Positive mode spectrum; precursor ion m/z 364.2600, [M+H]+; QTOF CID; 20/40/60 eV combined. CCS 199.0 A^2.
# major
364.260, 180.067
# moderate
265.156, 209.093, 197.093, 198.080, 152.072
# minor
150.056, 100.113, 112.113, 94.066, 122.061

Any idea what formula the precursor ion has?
C20H34N3O3+
Determine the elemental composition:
C20H33N3O3
How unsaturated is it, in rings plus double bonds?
6
Which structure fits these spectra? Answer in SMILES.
CC1CCN(C(CNC(=O)c2coc(C3CCOCC3)n2)C(C)C)CC1
Molecule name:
N-[3-methyl-2-(4-methylpiperidin-1-yl)butyl]-2-(oxan-4-yl)-1,3-oxazole-4-carboxamide
